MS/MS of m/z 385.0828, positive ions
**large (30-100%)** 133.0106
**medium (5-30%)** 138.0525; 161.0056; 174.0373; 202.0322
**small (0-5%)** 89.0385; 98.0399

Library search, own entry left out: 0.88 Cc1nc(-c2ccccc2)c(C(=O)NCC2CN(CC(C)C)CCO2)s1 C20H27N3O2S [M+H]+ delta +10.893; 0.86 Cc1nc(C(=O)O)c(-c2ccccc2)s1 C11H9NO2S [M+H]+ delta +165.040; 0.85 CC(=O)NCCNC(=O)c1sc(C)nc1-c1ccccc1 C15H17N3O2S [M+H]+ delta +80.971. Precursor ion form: [M+H]+. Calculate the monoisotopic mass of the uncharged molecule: 384.0755. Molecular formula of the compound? C17H15F3N2O3S. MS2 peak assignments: 202.0322 C11H8NOS+, 138.0525 C5H7F3N+. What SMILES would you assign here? Cc1nc(-c2ccccc2)c(C(=O)N2CC(C(=O)O)C(C(F)(F)F)C2)s1. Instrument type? Orbitrap ID-X. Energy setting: NCE 60.
